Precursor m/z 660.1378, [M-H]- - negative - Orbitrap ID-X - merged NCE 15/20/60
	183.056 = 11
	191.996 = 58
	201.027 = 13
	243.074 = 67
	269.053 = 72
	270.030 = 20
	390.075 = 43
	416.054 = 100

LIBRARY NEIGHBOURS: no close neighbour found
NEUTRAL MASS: 661.1452
FORMULA: C32H23ClF3N7O4
NAME: EGFR-IN-8
SMILES: O=C(Nc1cccc(-c2nc(-c3ccc(NC(=O)c4cccnc4)cc3Cl)no2)c1)Nc1ccc(NC(=O)C2CC2)c(C(F)(F)F)c1
